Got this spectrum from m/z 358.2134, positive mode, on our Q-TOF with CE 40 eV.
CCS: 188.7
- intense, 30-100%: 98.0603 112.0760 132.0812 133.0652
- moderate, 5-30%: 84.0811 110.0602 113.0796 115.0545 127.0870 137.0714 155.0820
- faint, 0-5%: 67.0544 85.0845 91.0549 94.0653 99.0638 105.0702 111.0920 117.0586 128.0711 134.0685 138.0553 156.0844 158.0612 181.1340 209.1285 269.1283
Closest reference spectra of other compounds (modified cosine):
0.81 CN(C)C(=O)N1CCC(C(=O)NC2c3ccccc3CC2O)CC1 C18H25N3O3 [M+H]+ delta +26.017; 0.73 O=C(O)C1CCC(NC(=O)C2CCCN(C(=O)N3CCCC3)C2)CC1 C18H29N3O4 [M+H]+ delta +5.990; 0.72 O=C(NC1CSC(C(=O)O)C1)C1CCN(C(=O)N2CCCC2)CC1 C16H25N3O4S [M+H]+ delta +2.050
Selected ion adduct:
[M+H]+
From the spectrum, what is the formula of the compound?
C20H27N3O3
Which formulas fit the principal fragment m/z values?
132.0812 C9H10N+, 112.0760 C6H10NO+, 98.0603 C5H8NO+
What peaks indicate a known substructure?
84.0811 = tetrahydropyridinium (piperidine type)
Total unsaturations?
9
What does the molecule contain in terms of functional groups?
amide, alcohol, urea, benzene ring, piperidine, pyrrolidine
Elucidated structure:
O=C(NC1c2ccccc2CC1O)C1CCN(C(=O)N2CCCC2)CC1
Proper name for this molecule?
N-(2-hydroxy-2,3-dihydro-1H-inden-1-yl)-1-(pyrrolidine-1-carbonyl)piperidine-4-carboxamide
